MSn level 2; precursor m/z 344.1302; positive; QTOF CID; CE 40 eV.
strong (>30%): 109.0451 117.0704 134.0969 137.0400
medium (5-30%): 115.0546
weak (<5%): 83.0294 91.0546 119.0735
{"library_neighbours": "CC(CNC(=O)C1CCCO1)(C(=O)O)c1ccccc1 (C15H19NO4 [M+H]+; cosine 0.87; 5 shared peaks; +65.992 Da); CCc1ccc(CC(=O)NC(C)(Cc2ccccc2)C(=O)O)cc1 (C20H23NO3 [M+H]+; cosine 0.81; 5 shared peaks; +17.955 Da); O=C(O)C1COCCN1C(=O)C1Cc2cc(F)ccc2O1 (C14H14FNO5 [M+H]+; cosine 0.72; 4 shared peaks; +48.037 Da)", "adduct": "[M+H]+", "candidate_formulas": "C12H24ClFN3O3P (+0.4 ppm), C19H18FNO4 (+2.7 ppm), C8H19F5N5O2P (+9.5 ppm), C17H26ClNS2 (+9.9 ppm); 66 CHNOPSFCl formulas within 10 ppm", "formula": "C19H18FNO4", "precursor_ion": "C19H19FNO4+", "fragments": "137.0400 C8H6FO+; 134.0969 C9H12N+; 109.0451 C7H6F+", "smiles": "CC(CNC(=O)C1Cc2cc(F)ccc2O1)(C(=O)O)c1ccccc1"}
